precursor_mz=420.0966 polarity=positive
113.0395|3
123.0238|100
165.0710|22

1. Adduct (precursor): [M+H]+
2. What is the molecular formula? C21H23BrFNO2
3. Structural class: Carbonyl compounds
4. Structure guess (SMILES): O=C(CCCN1CCC(O)(c2ccc(Br)cc2)CC1)c1ccc(F)cc1
5. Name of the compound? bromperidol
6. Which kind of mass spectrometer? Orbitrap ID-X
7. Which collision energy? NCE 60%
